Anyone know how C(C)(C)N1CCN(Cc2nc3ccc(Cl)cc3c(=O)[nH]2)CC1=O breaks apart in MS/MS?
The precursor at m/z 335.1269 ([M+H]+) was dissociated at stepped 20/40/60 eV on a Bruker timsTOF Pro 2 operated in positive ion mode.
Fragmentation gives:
| m/z | rel. int. | ion |
|---|---|---|
| 84.081 | 30 | C5H10N+ |
| 85.077 | 7 | C4H9N2+ |
| 86.097 | 8 | C5H12N+ |
| 99.056 | 5 | C4H7N2O+ |
| 112.100 | 25 | C6H12N2+ |
| 127.124 | 77 | C7H15N2+ |
| 141.103 | 8 | C7H13N2O+ |
| 155.119 | 69 | C8H15N2O+ |
| 163.006 | 4 | C8H4ClN2+ |
| 181.017 | 4 | C8H6ClN2O+ |
| 193.017 | 5 | C9H6ClN2O+ |
| 195.032 | 4 | C9H8ClN2O+ |
| 236.060 | 16 | C11H11ClN3O+ |
| 250.075 | 24 | C12H13ClN3O+ |
| 307.132 | 72 | C15H20ClN4O+ |
| 335.127 | 100 | C16H20ClN4O2+ |
Collision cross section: 180.8
